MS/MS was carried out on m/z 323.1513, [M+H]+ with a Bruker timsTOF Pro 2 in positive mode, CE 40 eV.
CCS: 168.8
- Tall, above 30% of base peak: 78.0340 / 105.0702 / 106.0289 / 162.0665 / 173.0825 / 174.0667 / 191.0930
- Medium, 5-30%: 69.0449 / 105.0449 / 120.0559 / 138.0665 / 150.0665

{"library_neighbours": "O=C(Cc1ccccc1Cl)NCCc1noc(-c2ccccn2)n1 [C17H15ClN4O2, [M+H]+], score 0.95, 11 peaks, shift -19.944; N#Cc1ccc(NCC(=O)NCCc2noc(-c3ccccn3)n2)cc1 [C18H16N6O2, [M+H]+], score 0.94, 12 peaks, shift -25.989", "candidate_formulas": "C9H20FN8O2P (+2.9 ppm), C18H18N4O2 (+3.3 ppm), C14H23FO7 (+3.9 ppm); 37 CHNOPSFCl formulas within 10 ppm", "formula": "C18H18N4O2", "fragments": "191.0930 C9H11N4O+; 174.0667 C9H8N3O+; 173.0825 C9H9N4+; 105.0702 C8H9+; 78.0340 C5H4N+", "smiles": "Cc1cccc(CC(=O)NCCc2noc(-c3ccccn3)n2)c1"}
